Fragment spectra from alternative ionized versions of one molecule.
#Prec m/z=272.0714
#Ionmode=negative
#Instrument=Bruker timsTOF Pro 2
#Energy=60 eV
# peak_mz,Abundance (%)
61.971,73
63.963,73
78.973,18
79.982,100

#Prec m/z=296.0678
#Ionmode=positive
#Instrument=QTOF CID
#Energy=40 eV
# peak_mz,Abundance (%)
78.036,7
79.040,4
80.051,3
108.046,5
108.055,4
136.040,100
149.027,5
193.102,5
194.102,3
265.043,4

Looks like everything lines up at 273.0787 from 272.0714 as [M-H]-, 273.0786 from 296.0678 as [M+Na]+ neutral.
{"formula": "C10H15N3O4S", "fragments": "from the [M+Na]+ precursor, 136.040 C7H6NO2+; 108.046 C3H10NOS+; 78.036 C2H8NS+", "smiles": "N(CC(C)S(N)(=O)=O)C(=O)c1cccnc1OC"}
